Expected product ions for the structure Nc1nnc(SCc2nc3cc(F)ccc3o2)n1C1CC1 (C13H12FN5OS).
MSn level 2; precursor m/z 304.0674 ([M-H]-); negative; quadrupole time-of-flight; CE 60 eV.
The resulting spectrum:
**30-100%** 114.001	136.021
**5-30%** 81.045	81.047	81.049	113.999	136.017	150.035	154.032	181.001
CCS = 166.9
